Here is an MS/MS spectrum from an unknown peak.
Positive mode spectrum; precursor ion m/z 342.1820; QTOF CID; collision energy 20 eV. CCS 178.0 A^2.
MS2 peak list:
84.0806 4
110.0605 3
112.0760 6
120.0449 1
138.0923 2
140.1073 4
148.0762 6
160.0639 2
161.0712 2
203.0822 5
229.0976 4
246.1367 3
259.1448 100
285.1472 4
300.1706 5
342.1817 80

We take [M+H]+, so the intact neutral weighs 342.1820 - 1.0073 = 341.1747 Da.
Of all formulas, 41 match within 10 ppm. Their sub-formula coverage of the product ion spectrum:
C19H23N3O3 +2.3 ppm, 100%
C14H24ClN7O +4.8 ppm, 97%
C12H20FN9O2 +6.8 ppm, 100%
Rather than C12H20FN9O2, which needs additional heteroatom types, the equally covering C19H23N3O3 is selected (+2.3 ppm, RDBE 10).
Going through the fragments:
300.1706 C17H22N3O2+, loss of C2H2O
259.1448 C15H19N2O2+, loss of C4H5NO
246.1367 C14H18N2O2+, loss of C5H6NO
229.0976 C13H13N2O2+, loss of C6H11NO
203.0822 C11H11N2O2+, loss of C8H13NO
148.0762 C9H10NO+, loss of C10H14N2O2
140.1073 C8H14NO+, loss of C11H10N2O2
112.0760 C6H10NO+, loss of C13H14N2O2
84.0806 C5H10N+, loss of C14H14N2O3; tetrahydropyridinium (piperidine type)
Putative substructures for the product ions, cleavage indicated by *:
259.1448 *CN1CC(C(=O)N2CCCCC2)Oc2ccccc21
246.1367 *N1CC(C(=O)N2CCCCC2)Oc2ccccc21
229.0976 *C1CN(Cc2cc(C)on2)c2ccccc2O1
203.0822 *Oc1ccccc1N(*)Cc1cc(C)on1
We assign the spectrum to 4-[(5-methyl-1,2-oxazol-3-yl)methyl]-2-(piperidine-1-carbonyl)-3,4-dihydro-2H-1,4-benzoxazine, formula C19H23N3O3, SMILES Cc1cc(CN2CC(C(=O)N3CCCCC3)Oc3ccccc32)no1.
